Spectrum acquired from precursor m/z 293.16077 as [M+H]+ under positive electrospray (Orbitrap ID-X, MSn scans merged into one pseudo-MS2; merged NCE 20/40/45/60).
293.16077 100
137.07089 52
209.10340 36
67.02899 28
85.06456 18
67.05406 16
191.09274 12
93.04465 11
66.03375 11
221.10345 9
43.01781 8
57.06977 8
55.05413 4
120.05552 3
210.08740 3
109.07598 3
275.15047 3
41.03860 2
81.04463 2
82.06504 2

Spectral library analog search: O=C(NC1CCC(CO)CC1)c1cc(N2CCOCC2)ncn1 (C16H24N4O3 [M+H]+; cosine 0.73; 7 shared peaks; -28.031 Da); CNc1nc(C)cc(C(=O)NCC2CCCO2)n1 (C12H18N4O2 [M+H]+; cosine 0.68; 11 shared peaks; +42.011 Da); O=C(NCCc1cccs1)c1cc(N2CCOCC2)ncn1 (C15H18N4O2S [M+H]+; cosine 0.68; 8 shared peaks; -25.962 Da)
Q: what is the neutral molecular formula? C14H20N4O3
Annotated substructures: amide; morpholine; pyrimidine
Proposed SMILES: O=C(NCC1CCCO1)c1cc(N2CCOCC2)ncn1
